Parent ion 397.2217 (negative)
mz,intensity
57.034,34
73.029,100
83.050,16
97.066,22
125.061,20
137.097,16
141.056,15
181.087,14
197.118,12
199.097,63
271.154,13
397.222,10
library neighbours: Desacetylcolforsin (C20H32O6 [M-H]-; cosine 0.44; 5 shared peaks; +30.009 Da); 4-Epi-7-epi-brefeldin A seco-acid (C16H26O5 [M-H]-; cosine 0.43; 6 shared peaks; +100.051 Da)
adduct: [M-H]-
neutral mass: 398.2305
formula: C21H34O7
class: Carboxylic acids and derivatives / Dicarboxylic acids and derivatives
smiles: CCC(CC1CCC(C(C)C(=O)O)O1)OC(=O)C(C)C1CCC(CC(C)=O)O1
instrument: Orbitrap ID-X, MSn scans merged into one pseudo-MS2
collision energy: NCE 20/30/40/60 merged
